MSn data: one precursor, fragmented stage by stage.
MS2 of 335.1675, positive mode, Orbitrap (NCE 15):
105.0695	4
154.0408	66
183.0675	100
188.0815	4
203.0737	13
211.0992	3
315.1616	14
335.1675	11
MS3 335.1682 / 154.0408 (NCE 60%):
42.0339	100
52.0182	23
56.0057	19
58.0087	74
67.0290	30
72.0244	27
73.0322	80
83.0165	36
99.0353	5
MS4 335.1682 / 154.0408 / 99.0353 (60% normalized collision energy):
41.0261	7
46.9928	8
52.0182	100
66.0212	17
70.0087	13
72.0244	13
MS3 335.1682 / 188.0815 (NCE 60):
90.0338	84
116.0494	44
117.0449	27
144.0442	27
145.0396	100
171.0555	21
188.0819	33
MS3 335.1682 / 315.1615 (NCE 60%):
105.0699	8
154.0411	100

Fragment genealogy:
C17H21F2N4O+, minus C11H16FN gives C6H5FN3O+, minus C2HNO gives C4H4FN2+
C17H21F2N4O+, minus C7H11F2N gives C10H10N3O+
C17H21F2N4O+, minus FH gives C17H20FN4O+
{"adduct": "[M+H]+", "formula": "C17H20F2N4O", "smiles": "Cn1ncc(NC(=O)N2CC(C)(C)C2c2ccccc2)c1C(F)F"}
